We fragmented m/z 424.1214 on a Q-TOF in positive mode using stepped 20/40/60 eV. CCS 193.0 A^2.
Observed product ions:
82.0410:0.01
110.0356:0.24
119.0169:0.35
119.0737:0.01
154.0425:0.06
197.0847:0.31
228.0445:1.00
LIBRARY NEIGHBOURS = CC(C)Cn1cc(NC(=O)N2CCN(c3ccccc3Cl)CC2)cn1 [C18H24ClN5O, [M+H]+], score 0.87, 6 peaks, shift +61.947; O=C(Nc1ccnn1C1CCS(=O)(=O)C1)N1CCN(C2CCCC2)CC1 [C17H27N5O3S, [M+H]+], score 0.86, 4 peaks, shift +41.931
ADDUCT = [M+H]+
CANDIDATE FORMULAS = C23H21NO5S (+0.2 ppm), C18H22ClN5O3S (+2.2 ppm), C11H21F3N5O7P (+2.5 ppm); 204 CHNOPSFCl formulas within 10 ppm
FORMULA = C18H22ClN5O3S
FRAGMENTS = 197.0847 C10H14ClN2+; 154.0425 C8H9ClN+; 119.0169 C4H7O2S+; 110.0356 C4H4N3O+
SMILES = C1CN(c2cccc(Cl)c2)CCN1C(=O)Nc1ccnn1C1CCS(=O)(=O)C1
